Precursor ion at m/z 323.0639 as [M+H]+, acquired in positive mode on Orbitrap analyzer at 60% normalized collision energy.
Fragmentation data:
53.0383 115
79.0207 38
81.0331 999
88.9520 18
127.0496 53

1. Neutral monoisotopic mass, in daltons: 322.0566
2. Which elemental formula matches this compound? C10H15N2O8P
3. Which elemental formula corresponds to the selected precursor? C10H16N2O8P+
4. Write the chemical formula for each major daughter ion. 127.0496 C5H7N2O2+; 81.0331 C5H5O+; 53.0383 C4H5+
5. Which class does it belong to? Nucleosides, nucleotides, and analogues > Pyrimidine nucleotides
6. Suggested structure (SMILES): Cc1cn(C2CC(O)C(COP(=O)(O)O)O2)c(=O)[nH]c1=O
7. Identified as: 5'-Thymidylic acid
